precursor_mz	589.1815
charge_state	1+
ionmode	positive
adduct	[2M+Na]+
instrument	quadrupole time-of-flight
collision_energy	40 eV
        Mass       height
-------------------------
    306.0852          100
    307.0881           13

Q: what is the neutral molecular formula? C15H13N3O3.
